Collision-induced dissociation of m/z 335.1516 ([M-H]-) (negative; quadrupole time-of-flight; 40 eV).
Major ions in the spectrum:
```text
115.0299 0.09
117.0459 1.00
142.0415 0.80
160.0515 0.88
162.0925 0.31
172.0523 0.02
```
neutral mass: 336.1586
precursor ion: C19H19N4O2-
fragments: 160.0515 C8H6N3O-; 142.0415 C8H4N3-; 117.0459 C7H5N2-
formula: C19H20N4O2
rdbe: 12
groups: amide; benzene ring; pyrazole
name: N-{2-[3-(dimethylcarbamoyl)phenyl]ethyl}-1H-indazole-7-carboxamide
smiles: CN(C)C(=O)c1cccc(CCNC(=O)c2cccc3cn[nH]c23)c1
